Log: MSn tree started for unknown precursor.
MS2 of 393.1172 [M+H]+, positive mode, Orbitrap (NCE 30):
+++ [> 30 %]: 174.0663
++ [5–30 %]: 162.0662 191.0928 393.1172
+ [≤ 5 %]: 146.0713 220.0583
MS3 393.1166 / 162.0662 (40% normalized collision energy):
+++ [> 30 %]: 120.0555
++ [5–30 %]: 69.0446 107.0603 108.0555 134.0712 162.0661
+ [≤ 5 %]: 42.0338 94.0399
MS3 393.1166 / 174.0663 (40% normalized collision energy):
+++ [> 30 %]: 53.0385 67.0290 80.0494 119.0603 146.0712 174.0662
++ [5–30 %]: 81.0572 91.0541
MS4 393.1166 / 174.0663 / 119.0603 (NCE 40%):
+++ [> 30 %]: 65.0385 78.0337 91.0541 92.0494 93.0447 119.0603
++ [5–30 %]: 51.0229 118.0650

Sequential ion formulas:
C18H16F3N4O3+, minus C10H8F3NO2 gives C8H8N3O+
C18H16F3N4O3+, minus C9H8F3NO2 gives C9H8N3O+, minus C2HNO gives C7H7N2+
1. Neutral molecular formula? C18H15F3N4O3
2. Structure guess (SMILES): O=C(Cc1ccc(OC(F)(F)F)cc1)N1CCc2nc3cc[nH]n3c(=O)c2C1
